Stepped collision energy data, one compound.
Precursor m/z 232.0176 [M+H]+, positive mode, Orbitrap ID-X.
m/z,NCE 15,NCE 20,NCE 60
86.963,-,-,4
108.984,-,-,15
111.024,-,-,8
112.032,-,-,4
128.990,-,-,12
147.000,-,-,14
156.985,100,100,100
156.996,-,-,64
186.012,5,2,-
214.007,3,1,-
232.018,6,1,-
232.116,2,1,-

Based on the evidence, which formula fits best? C9H7ClFNO3. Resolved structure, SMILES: O=C(O)CNC(=O)c1c(F)cccc1Cl.
